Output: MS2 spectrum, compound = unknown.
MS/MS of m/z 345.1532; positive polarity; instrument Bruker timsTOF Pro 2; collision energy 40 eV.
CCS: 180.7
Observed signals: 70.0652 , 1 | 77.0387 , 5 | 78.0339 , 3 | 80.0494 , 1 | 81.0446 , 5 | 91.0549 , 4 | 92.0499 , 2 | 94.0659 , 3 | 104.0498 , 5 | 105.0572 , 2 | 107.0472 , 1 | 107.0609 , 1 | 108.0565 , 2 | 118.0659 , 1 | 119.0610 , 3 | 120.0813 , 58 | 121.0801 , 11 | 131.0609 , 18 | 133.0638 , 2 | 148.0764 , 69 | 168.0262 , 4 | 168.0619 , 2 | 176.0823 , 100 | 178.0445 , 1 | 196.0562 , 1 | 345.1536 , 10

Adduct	[M+H]+
Precursor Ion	C18H19F2N4O+
Fragments	176.0823 C9H10N3O+, 168.0262 C8H4F2NO+, 131.0609 C8H7N2+, 81.0446 C4H5N2+, 77.0387 C6H5+
Formula	C18H18F2N4O
Name	6,7-difluoro-1-[6-(pyrrolidin-1-yl)pyridazine-3-carbonyl]-1,2,3,4-tetrahydroquinoline
Smiles	O=C(c1ccc(N2CCCC2)nn1)N1CCCc2cc(F)c(F)cc21
